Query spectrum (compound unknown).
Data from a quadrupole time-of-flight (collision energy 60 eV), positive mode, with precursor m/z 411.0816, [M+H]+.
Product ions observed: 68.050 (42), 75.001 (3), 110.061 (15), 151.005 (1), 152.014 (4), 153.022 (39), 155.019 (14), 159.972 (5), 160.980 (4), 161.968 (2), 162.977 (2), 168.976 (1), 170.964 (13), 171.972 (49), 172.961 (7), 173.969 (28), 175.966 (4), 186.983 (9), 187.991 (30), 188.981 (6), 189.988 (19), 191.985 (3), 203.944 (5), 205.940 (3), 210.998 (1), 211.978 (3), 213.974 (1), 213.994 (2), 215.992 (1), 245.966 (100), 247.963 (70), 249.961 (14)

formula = C18H20Cl2N4OS
smiles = Cc1noc(C)c1CSc1nnc(-c2ccc(Cl)cc2Cl)n1CC(C)C
